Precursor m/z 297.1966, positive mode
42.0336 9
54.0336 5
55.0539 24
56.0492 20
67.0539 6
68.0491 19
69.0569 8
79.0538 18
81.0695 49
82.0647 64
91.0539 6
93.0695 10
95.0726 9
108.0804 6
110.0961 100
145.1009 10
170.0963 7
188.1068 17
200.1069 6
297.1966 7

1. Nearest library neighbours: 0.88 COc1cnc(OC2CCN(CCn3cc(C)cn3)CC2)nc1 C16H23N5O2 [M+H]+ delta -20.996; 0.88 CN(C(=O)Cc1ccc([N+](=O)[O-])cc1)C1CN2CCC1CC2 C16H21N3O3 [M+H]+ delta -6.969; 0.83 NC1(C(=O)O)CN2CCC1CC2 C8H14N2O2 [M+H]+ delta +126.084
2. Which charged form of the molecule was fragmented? [M+H]+
3. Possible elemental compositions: C11H26ClFN6 (+0.6 ppm), C19H24N2O (+1.6 ppm), C18H29ClO (-4.6 ppm); 8 CHNOPSFCl formulas within 5 ppm
4. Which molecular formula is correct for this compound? C19H24N2O
5. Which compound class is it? Isoquinolines and derivatives / Isoquinolones and derivatives
6. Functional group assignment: lactam, tertiary amine, benzene ring, piperidine
7. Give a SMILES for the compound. O=C1c2cccc3c2C(CCC3)CN1C1CN2CCC1CC2
8. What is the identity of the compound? Palonosetron
9. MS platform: Orbitrap ID-X
10. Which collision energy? NCE 60%
